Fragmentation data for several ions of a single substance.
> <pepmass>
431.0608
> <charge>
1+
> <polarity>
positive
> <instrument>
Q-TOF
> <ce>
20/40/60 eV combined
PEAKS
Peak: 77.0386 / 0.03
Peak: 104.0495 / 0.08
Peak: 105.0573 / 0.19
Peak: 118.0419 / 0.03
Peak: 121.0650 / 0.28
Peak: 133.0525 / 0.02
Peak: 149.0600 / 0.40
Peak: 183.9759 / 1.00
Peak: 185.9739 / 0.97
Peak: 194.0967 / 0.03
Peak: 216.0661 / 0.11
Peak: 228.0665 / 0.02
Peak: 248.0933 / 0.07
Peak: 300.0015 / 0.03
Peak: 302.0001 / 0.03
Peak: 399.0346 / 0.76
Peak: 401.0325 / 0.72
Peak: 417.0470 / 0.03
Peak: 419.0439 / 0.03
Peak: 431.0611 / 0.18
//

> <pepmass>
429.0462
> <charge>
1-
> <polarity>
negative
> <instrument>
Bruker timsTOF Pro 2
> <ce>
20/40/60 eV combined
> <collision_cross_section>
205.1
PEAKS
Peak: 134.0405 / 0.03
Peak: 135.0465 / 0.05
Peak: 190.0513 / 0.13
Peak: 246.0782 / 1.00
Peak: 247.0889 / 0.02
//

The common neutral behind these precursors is 430.0535 from 431.0608 as [M+H]+, 430.0535 from 429.0462 as [M-H]-.
Formula	C20H19BrN2O4
Fragments	from the [M+H]+ precursor, 399.0346 C19H16BrN2O3+; 183.9759 C7H7BrN+; 149.0600 C9H9O2+; 121.0650 C8H9O+; 105.0573 C7H7N+
Smiles	COC(=O)c1ccc(CNC(=O)C2CC(=O)N(c3ccc(Br)cc3)C2)cc1
